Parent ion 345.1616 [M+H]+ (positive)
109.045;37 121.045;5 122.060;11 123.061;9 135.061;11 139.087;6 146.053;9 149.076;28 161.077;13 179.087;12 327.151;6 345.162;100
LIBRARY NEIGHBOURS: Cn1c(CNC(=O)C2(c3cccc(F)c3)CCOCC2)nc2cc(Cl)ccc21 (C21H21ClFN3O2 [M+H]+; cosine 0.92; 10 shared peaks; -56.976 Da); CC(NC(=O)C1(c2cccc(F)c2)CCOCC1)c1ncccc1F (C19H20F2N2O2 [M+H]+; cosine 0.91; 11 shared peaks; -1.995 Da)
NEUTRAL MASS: 344.1536
CANDIDATE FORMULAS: C12H21FN8OS (0.0 ppm), C13H29ClN2O4S (+1.9 ppm), C19H21FN2O3 (+2.0 ppm), C11H26ClFN6OS (-5.3 ppm); 64 CHNOPSFCl formulas within 10 ppm
FORMULA: C19H21FN2O3
DIAGNOSTIC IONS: 109.045 = fluorobenzyl
SMILES: COc1ccnc(CNC(=O)C2(c3cccc(F)c3)CCOCC2)c1
NAME: 4-(3-fluorophenyl)-N-[(4-methoxypyridin-2-yl)methyl]oxane-4-carboxamide
INSTRUMENT: Bruker timsTOF Pro 2
COLLISION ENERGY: 20/40/60 eV combined
CCS: 181.8
